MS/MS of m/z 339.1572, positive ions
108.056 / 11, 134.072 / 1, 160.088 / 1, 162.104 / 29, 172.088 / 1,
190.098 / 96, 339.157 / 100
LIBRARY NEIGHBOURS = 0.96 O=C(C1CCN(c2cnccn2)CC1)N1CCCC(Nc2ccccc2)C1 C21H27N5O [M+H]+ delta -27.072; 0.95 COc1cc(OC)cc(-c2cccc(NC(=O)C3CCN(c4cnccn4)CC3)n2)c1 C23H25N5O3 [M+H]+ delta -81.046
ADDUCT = [M+H]+
CANDIDATE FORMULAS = C17H18N6O2 (+2.4 ppm), C9H19F5N6O2 (+2.8 ppm), C13H23FN2O7 (+2.9 ppm), C13H23F5O4 (-5.1 ppm), C25H19F (+8.4 ppm); 55 CHNOPSFCl formulas within 10 ppm
FORMULA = C17H18N6O2
PRECURSOR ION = C17H19N6O2+
RDBE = 12
SMILES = Cc1noc2ncc(NC(=O)C3CCN(c4cnccn4)CC3)cc12
INSTRUMENT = Bruker timsTOF Pro 2
COLLISION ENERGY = 20 eV
CCS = 185.9
